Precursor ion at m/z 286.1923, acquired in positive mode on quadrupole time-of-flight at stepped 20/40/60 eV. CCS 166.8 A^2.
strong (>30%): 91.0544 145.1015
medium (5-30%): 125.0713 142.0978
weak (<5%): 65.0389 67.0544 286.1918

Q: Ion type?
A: [M+H]+
Q: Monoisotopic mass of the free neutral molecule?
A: 285.1841
Q: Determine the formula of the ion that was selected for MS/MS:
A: C17H24N3O+
Q: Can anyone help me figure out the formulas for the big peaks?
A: 145.1015 C11H13+, 125.0713 C6H9N2O+, 91.0544 C7H7+
Q: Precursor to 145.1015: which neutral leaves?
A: C6H11N3O
Q: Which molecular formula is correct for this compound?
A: C17H23N3O
Q: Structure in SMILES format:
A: OC(CNC(c1ccccc1)C1CCC1)Cn1cccn1
